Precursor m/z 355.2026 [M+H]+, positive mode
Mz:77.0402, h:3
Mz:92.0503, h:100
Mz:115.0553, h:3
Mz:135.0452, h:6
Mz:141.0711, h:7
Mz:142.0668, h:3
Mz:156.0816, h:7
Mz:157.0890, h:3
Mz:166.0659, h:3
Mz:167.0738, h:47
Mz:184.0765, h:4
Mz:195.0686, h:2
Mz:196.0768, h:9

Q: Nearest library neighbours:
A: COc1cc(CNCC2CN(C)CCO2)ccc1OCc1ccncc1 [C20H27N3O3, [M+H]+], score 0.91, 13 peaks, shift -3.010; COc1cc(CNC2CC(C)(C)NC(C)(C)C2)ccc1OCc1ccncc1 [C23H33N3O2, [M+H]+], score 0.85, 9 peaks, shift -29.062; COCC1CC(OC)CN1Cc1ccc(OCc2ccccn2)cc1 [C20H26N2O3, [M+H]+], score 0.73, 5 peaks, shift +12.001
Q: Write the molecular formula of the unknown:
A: C21H26N2O3
Q: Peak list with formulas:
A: 196.0768 C13H10NO+, 167.0738 C12H9N+, 156.0816 C11H10N+, 135.0452 C8H7O2+, 92.0503 C6H6N+
Q: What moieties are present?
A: methoxy, tertiary amine, benzene ring, pyridine
Q: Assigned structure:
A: C1C(C2CCOC2)CN1Cc1ccc(OCc2ccncc2)c(OC)c1
Q: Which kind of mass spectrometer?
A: Bruker timsTOF Pro 2
Q: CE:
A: 60 eV
Q: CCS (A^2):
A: 185.4
